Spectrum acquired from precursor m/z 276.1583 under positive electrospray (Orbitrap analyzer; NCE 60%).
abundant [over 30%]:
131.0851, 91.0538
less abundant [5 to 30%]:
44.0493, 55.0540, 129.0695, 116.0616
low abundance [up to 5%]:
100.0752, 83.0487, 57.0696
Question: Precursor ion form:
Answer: [M+H]+
Question: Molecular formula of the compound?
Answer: C16H21NO3
Question: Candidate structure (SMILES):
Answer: CC(NC(=O)C1CCc2ccccc2C1)C(C)C(=O)O
Question: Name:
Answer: 2-methyl-3-[(1,2,3,4-tetrahydronaphthalen-2-yl)formamido]butanoic acid
